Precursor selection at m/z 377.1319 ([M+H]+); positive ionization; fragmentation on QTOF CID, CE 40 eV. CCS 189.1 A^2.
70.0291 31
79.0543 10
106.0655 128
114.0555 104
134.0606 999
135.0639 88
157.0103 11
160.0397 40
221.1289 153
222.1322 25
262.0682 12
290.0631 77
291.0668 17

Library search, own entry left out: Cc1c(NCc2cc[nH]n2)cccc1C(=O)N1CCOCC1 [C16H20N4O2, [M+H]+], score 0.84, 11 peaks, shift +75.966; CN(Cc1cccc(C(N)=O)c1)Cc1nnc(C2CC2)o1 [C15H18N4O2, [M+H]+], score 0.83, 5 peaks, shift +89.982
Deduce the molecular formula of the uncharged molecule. C19H18F2N2O4
Main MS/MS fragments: 290.0631 C15H10F2NO3+, 221.1289 C12H17N2O2+, 160.0397 C9H6NO2+, 114.0555 C5H8NO2+, 106.0655 C7H8N+
What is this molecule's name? 2,4-difluoro-6-hydroxy-N-[2-methyl-3-(morpholine-4-carbonyl)phenyl]benzamide
Canonical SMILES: Cc1c(NC(=O)c2c(O)cc(F)cc2F)cccc1C(=O)N1CCOCC1
